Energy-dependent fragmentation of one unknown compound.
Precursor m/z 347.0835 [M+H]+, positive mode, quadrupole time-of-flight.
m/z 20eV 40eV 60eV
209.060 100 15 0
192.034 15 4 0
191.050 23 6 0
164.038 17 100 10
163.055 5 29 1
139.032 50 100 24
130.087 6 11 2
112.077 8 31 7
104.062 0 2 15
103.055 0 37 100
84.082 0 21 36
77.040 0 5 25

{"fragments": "192.034 C6H10NO4S+, 164.038 C5H10NO3S+, 139.032 C6H7N2S+, 130.087 C6H12NO2+, 112.077 C6H10NO+, 103.055 C8H7+, 84.082 C5H10N+, 77.040 C6H5+", "formula": "C14H19ClN2O4S", "smiles": "CC(NS(=O)(=O)N1CCC(C(=O)O)CC1)c1cccc(Cl)c1"}
